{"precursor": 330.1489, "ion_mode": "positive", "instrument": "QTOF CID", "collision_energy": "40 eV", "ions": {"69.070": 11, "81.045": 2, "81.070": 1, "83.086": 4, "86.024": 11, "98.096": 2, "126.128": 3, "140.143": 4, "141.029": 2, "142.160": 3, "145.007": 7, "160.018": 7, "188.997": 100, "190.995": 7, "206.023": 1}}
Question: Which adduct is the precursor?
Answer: [M+H]+
Question: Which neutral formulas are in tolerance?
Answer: C14H23N3O4S (+2.1 ppm), C15H24FN3S2 (+6.2 ppm), C11H27N3O4S2 (-8.1 ppm); 47 CHNOPSFCl formulas within 10 ppm
Question: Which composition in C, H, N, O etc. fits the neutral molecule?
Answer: C14H23N3O4S
Question: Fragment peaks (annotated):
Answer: 188.997 C5H5N2O4S+, 145.007 C4H5N2O2S+, 140.143 C9H18N+, 126.128 C8H16N+, 83.086 C6H11+, 69.070 C5H9+
Question: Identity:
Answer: 2-{4-[(2,2,5,5-tetramethylpiperidin-1-yl)sulfonyl]-1H-pyrazol-1-yl}acetic acid
Question: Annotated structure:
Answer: CC1(C)CCC(C)(C)N(S(=O)(=O)c2cnn(CC(=O)O)c2)C1
